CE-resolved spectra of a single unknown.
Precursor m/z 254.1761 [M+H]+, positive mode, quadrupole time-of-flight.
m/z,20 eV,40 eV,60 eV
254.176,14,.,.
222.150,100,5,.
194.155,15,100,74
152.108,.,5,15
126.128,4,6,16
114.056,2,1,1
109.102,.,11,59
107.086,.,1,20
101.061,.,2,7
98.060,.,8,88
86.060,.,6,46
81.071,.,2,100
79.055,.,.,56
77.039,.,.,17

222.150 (C13H20NO2+) dominates at low energy and 81.071 (C6H9+) at high energy.
- Neutral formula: C14H23NO3
- Which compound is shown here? methyl 5-{2-azaspiro[4.4]nonan-2-yl}-5-oxopentanoate
- Which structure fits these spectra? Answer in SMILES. COC(=O)CCCC(=O)N1CCC2(CCCC2)C1
